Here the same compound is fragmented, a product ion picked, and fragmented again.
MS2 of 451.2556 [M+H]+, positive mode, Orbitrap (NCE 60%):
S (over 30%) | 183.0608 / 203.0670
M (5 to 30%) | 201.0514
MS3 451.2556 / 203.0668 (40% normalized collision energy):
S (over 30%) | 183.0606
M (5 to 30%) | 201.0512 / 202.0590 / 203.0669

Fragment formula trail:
C28H33F2N2O+, minus C15H24N2O gives C13H9F2+
1. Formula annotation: C28H32F2N2O
2. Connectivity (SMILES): Fc1ccc(C(OCCN2CCN(CCCc3ccccc3)CC2)c2ccc(F)cc2)cc1
3. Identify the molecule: Vanoxerine
